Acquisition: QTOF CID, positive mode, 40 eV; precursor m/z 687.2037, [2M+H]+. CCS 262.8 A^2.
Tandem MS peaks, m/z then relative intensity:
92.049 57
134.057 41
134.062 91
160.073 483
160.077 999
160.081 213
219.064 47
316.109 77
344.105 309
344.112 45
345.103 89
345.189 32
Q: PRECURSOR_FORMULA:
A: C34H29F2N6O8+
Q: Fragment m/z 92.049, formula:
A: C6H6N+
Q: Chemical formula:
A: C17H14FN3O4
Q: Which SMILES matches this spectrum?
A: CC(NC(=O)c1ccc([N+](=O)[O-])cc1F)c1ccc2c(c1)CC(=O)N2
